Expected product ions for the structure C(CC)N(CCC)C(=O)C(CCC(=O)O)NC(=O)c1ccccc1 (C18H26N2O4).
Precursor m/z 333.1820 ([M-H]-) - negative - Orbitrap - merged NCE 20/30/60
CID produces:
ms2 = [(41.998, 7), (71.014, 14), (116.050, 35), (120.045, 17), (121.029, 59), (160.040, 31), (170.061, 6), (188.071, 26), (232.061, 33), (261.160, 24), (289.191, 5), (333.181, 100)]
